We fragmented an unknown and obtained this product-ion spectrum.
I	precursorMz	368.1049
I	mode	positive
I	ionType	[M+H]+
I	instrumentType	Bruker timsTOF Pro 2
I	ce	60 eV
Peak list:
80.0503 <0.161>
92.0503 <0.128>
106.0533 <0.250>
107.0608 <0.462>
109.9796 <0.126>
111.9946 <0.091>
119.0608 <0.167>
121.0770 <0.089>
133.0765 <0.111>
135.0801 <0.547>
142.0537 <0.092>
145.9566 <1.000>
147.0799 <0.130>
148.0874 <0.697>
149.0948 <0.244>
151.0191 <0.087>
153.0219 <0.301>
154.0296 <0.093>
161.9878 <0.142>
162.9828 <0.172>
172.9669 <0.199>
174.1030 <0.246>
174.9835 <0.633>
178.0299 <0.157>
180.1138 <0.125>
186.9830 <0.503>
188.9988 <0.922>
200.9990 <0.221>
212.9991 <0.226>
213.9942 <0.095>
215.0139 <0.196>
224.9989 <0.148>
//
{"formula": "C16H19Cl2N5O", "name": "4-[4-(3,5-dichloropyridin-2-yl)piperazin-1-yl]-2-(methoxymethyl)-6-methylpyrimidine", "smiles": "COCc1nc(C)cc(N2CCN(c3ncc(Cl)cc3Cl)CC2)n1"}
